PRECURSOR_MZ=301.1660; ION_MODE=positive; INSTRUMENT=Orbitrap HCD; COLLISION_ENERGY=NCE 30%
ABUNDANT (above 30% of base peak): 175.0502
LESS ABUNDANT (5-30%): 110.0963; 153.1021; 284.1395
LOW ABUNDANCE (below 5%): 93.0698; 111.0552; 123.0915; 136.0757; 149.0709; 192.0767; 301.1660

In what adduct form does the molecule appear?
[M+H]+
Candidate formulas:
C16H20N4O2 (+0.3 ppm), C11H21ClN8 (+3.2 ppm), C15H24O6 (+4.8 ppm); 13 CHNOPSFCl formulas within 5 ppm
Molecular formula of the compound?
C16H20N4O2
Annotate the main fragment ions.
284.1395 C16H18N3O2+, 175.0502 C9H7N2O2+, 153.1021 C8H13N2O+, 110.0963 C7H12N+, 93.0698 C7H9+
What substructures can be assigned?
amide, primary amine, pyrrolidine, furan, pyrazole
Can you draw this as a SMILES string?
c1nn(C)cc1-c1ccoc1C(=O)N1CC2CCCC2(N)C1
